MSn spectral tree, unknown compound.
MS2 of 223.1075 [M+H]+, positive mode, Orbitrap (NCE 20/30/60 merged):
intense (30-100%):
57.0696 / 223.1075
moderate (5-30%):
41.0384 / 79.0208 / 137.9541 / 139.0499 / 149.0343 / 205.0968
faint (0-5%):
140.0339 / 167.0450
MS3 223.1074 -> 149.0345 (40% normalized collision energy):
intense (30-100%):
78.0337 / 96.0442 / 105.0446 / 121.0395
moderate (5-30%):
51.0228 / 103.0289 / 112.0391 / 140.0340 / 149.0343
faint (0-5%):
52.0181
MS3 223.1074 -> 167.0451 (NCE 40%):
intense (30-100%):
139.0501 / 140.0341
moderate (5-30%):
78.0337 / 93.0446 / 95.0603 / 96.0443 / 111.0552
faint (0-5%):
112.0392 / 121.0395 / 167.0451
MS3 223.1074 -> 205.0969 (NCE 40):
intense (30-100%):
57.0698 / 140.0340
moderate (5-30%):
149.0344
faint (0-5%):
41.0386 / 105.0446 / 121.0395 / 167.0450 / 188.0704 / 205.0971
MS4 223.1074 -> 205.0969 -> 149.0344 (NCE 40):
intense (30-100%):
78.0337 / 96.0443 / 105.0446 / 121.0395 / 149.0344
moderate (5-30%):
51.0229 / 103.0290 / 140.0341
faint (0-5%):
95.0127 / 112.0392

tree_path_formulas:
C11H15N2O3+ -(C4H10O)-> C7H5N2O2+
C11H15N2O3+ -(C4H8)-> C7H7N2O3+
C11H15N2O3+ -(H2O)-> C11H13N2O2+ -(C4H8)-> C7H5N2O2+
Q: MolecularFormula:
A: C11H14N2O3
Q: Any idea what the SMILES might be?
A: CC(C)(C)C(=O)Nc1ccc(C(=O)O)cn1
